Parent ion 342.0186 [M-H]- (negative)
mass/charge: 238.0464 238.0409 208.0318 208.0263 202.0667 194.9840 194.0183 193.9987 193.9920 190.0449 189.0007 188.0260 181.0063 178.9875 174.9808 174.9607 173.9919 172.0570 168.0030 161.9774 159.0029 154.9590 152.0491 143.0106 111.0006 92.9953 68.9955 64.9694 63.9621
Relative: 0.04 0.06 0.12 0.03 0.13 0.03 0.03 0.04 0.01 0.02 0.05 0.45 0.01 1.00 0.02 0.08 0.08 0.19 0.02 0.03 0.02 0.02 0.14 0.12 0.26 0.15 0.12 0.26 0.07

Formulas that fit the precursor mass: C12H13ClF3NO3S (+0.6 ppm), C15H6F5NO3 (-2.6 ppm), C12H16ClF2NO2S2 (-5.9 ppm), C10H6F5N3O5 (+9.1 ppm), C13H3F6N5 (-9.9 ppm); 114 CHNOPSFCl formulas within 10 ppm. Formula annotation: C12H13ClF3NO3S. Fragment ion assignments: 178.9875 C7H3ClF3-, 111.0006 C6H4Cl-, 68.9955 CF3-, 64.9694 HO2S-, 63.9621 O2S-. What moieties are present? sulfonamide, benzene ring, trifluoromethyl, aryl chloride. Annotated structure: O=S(=O)(NCC1CCOC1)c1ccc(Cl)cc1C(F)(F)F. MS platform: Bruker timsTOF Pro 2. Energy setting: 60 eV. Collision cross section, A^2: 167.5.
